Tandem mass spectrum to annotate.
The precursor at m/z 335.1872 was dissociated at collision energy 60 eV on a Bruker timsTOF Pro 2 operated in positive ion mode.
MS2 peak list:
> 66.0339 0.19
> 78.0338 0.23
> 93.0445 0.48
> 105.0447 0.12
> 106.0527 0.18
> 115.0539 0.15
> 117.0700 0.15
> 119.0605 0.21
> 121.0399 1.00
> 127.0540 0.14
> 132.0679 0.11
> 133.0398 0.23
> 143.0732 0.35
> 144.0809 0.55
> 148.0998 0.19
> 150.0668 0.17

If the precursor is [M+H]+, then M = 335.1872 - 1.0073 = 334.1799 Da.
Against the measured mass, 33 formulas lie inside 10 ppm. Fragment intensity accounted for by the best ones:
C20H22N4O +1.7 ppm, 100%
C17H23FN4O2 -1.7 ppm, 100%
C18H27N2O2P -3.3 ppm, 100%
C19H27ClN2O -3.8 ppm, 96%
C17H26N4OS -8.4 ppm, 100%
Fragment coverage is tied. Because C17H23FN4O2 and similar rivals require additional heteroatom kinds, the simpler C20H22N4O is chosen (+1.7 ppm; RDBE 12).
Fragments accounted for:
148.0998 C9H12N2+, loss of C11H11N2O
144.0809 C10H10N+, loss of C10H13N3O
143.0732 C10H9N+, loss of C10H14N3O
133.0398 C7H5N2O+, loss of C13H18N2
121.0399 C6H5N2O+, loss of C14H18N2
119.0605 C7H7N2+, loss of C13H16N2O
106.0527 C6H6N2+, loss of C14H17N2O
93.0445 C5H5N2+, loss of C15H18N2O
78.0338 C5H4N+, loss of C15H19N3O
Candidate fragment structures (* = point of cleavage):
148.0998 *c1ccc(NCC2CC2)nc1
144.0809 *CCc1c[nH]c2ccccc12
143.0732 *CCc1c[nH]c2ccccc12
106.0527 *CNc1ccc(*)cn1
The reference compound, O=C(NCCc1c[nH]c2ccccc12)c1ccc(NCC2CC2)nc1, has the formula C20H22N4O.
